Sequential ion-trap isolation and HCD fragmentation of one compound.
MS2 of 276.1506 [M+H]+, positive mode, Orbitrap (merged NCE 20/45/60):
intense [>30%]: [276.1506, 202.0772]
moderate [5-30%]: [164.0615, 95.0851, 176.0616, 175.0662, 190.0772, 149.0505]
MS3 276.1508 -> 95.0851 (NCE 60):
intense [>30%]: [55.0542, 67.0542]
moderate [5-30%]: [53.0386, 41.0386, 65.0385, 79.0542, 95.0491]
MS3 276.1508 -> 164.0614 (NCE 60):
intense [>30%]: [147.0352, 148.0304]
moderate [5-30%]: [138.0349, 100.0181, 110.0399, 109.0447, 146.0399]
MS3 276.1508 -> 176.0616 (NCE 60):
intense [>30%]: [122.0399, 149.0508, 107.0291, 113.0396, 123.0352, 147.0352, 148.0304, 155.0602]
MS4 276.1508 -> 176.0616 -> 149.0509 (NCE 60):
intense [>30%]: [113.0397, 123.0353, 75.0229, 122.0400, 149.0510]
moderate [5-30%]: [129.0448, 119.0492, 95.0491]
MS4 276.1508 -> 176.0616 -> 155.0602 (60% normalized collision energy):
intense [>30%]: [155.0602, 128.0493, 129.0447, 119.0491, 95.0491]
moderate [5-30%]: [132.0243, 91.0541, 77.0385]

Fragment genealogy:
C15H19FN3O+ -(C8H8FN3O)-> C7H11+
C15H19FN3O+ -(C7H12O)-> C8H7FN3+
C15H19FN3O+ -(C6H12O)-> C9H7FN3+ -(CHN)-> C8H6FN2+
{"formula": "C15H18FN3O", "smiles": "CC1(C)CCC(CNc2ncnc3ccc(F)cc23)O1"}
